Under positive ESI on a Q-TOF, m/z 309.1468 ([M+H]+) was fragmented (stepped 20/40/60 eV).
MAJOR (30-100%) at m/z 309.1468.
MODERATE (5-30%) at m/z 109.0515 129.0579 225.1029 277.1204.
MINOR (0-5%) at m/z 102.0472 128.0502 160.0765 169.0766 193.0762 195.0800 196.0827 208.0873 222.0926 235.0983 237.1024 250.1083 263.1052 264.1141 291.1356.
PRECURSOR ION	C16H17N6O+
FORMULA	C16H16N6O
GROUPS	alcohol, aniline nitrogen, benzene ring, indole, pyrimidine
SMILES	Cc1cc(Nc2ccc3c(ccn3CCO)c2)n2ncnc2n1
